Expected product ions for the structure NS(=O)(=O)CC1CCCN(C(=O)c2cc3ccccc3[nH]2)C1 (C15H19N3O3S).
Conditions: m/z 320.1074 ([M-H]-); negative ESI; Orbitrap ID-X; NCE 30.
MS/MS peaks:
61.970, 96
63.962, 235
64.970, 284
79.981, 1000
159.056, 25
239.119, 179
320.108, 240
